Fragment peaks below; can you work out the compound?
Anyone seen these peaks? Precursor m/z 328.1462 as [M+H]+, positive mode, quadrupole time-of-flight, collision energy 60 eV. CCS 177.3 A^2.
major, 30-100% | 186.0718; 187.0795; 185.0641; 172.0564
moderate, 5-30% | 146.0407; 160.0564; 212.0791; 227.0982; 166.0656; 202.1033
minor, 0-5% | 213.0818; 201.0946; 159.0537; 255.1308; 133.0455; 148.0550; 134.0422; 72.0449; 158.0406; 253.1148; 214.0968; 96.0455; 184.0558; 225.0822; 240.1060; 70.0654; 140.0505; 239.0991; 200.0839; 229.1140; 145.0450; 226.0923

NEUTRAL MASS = 327.1383
PRECURSOR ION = C18H19FN3O2+
FRAGMENTS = 187.0795 C12H10FN+; 186.0718 C12H9FN+; 185.0641 C12H8FN+
FORMULA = C18H18FN3O2
RDBE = 11
GROUPS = amide; benzene ring; pyridine; pyrrolidine; aryl fluoride
NAME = 1-(2-cyclopropyl-6-fluoroquinoline-4-carbonyl)pyrrolidine-2-carboxamide
SMILES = NC(=O)C1CCCN1C(=O)c1cc(C2CC2)nc2ccc(F)cc12
